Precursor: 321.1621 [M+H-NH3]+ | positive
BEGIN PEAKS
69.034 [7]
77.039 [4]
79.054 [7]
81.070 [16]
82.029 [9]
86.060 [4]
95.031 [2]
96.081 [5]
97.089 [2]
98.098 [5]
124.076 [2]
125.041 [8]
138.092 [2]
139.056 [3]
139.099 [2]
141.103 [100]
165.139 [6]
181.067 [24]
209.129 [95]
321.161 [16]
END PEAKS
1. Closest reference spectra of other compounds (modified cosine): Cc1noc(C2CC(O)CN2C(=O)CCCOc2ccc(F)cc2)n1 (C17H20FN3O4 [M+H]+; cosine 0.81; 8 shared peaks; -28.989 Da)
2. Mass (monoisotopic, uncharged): 337.1802
3. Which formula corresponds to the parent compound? C17H24FN3O3
4. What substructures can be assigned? amide, urea, benzene ring, piperidine, aryl fluoride
5. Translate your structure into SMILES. NC(=O)NCC1CCCCN1C(=O)CCCOc1ccccc1F
6. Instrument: Bruker timsTOF Pro 2
7. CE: 20/40/60 eV combined
8. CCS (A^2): 173.2
